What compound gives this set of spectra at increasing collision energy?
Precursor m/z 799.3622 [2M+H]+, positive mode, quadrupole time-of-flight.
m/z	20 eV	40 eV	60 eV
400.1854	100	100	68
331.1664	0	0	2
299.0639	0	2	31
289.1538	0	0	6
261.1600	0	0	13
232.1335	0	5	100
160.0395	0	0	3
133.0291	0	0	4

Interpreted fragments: 299.0639 C13H10F3N2O3+; 261.1600 C15H21N2O2+; 232.1335 C14H18NO2+
Formula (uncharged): C19H24F3N3O3
SMILES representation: CCCN(CCC)C(=O)c1cccc(C(=O)N2CC(=O)N(CC(F)(F)F)C2)c1
